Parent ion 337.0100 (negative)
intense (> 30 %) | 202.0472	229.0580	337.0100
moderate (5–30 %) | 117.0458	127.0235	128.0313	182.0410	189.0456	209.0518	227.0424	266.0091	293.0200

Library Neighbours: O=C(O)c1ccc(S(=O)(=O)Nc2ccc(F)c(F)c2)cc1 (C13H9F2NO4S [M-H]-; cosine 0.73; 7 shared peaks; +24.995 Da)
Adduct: [M-H]-
Neutral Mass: 338.0173
Candidate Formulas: C14H8F2N2O4S (0.0 ppm), C11H6F4N2O6 (+3.2 ppm), C11H9F3N2O5S (-3.4 ppm); 67 CHNOPSFCl formulas within 5 ppm
Formula: C14H8F2N2O4S
Fragments: 293.0200 C13H7F2N2O2S-, 266.0091 C12H6F2NO2S-, 128.0313 C6H4F2N-
Neutral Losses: CO2 (carbon dioxide) to 293.0200
Smiles: N#Cc1ccccc1S(=O)(=O)Nc1cc(F)c(F)cc1C(=O)O
Instrument: Orbitrap ID-X, MSn scans merged into one pseudo-MS2
Collision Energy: stepped or merged NCE 20/30/40/60
